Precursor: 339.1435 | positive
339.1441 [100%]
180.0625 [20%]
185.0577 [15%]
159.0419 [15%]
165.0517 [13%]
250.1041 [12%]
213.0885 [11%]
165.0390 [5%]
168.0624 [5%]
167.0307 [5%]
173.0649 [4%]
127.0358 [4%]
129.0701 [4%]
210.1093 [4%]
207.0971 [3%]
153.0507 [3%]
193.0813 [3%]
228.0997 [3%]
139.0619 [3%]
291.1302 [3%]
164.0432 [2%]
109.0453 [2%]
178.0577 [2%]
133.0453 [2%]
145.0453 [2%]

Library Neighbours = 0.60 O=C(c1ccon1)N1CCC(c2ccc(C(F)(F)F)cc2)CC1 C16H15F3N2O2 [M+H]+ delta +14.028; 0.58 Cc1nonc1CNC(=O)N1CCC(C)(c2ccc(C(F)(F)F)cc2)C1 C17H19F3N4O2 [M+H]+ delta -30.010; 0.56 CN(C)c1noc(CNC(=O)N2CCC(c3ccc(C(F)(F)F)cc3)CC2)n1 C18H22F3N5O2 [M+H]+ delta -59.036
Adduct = [M+H]+
Neutral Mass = 338.1354
Candidate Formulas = C16H17F3N4O (+2.3 ppm), C13H19ClN8O (-2.4 ppm), C13H18N6O5 (+7.0 ppm), C11H20F2N6O2S (+7.6 ppm), C12H24Cl2N6O (-7.8 ppm); 56 CHNOPSFCl formulas within 10 ppm
Formula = C16H17F3N4O
Rdbe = 9
Smiles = CC1CCN(C(=O)c2cnnn2C)C1c1ccc(C(F)(F)F)cc1
Instrument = Bruker timsTOF Pro 2
Collision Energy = 20/40/60 eV combined
Ccs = 176.7
